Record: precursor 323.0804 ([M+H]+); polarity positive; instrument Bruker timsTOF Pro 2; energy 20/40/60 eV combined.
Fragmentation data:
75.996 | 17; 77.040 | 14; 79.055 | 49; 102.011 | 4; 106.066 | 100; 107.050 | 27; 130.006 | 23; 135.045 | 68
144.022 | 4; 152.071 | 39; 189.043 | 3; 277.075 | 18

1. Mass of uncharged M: 322.0720
2. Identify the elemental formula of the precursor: C15H16ClN2O4+
3. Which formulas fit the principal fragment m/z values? 277.075 C14H14ClN2O2+, 152.071 C8H10NO2+, 135.045 C8H7O2+, 130.006 C5H5ClNO+, 107.050 C7H7O+, 106.066 C7H8N+, 79.055 C6H7+, 75.996 C2H3ClN+
4. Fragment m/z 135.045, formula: C8H7O2+
5. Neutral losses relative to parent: CH2O2 (formic acid (or H2O + CO)) to 277.075
6. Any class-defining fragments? 77.040 = phenyl
7. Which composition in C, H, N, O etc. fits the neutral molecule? C15H15ClN2O4
8. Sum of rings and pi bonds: 9
9. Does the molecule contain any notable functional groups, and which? carboxylic acid; amide; benzene ring; aryl chloride
10. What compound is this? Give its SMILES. C(=O)(O)C(NC(=O)CCc1c(C)noc1Cl)c1ccccc1
